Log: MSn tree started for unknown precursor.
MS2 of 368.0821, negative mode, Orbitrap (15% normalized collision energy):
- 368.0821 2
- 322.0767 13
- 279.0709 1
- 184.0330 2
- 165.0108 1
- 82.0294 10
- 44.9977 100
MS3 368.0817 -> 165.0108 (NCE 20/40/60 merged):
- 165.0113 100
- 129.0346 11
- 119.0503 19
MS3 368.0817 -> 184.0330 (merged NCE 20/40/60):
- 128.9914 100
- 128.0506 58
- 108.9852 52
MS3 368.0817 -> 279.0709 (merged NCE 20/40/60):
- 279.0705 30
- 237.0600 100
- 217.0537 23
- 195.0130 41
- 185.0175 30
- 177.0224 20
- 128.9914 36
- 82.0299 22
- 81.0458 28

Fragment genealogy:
C16H16ClFN3O4- -(C7H8N2O4)-> C9H8ClFN-
1. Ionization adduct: [M+HCOO]-
2. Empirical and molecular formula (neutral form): C15H15ClFN3O2
3. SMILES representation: Cc1cc(CNC(=O)NC2CC2c2ccc(Cl)c(F)c2)no1
